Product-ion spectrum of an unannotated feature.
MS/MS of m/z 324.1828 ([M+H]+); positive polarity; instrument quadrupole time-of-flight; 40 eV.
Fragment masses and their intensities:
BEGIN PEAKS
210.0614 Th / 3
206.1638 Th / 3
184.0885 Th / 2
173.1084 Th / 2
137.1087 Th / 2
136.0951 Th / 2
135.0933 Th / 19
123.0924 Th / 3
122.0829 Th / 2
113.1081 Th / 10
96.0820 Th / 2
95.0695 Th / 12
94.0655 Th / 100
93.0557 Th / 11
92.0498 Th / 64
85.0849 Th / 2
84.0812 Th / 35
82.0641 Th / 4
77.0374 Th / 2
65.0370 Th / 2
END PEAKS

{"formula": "C18H21N5O", "smiles": "CN(Cc1cccnc1)CC1CCN(C(=O)c2cc(C#N)c[nH]2)C1"}
